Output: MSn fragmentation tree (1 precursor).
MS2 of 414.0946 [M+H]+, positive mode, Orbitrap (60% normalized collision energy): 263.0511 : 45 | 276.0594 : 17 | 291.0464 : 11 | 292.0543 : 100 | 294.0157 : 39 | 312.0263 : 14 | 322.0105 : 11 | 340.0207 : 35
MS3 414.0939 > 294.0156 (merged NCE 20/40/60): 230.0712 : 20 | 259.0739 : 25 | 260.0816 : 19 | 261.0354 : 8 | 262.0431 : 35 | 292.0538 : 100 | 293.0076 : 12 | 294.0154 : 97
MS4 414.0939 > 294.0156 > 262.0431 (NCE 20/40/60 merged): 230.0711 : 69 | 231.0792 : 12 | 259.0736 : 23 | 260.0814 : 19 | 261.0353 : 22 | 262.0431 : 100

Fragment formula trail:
C20H20N3O3S2+ -(C5H12O3)-> C15H8N3S2+ -(S)-> C15H8N3S+
Molecular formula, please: C20H19N3O3S2
Top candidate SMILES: CC(C)(C)S(=O)(=O)c1cc2c(Nc3ccc4scnc4c3)ccnc2cc1O
